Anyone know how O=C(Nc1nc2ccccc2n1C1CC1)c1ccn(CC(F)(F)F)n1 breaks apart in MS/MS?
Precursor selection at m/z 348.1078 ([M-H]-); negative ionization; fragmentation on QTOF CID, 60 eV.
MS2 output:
68.9966 21% CF3-
79.0295 2% C4H3N2-
82.0102 13%
89.0147 28% C5HN2-
92.0252 5% C4H2N3-
102.0153 6%
109.0212 100% C5H2FN2-
129.0244 5%
131.0477 6%
142.0410 8% C8H4N3-
158.0354 37% C8H4N3O-
208.0635 2%
CCS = 181.8
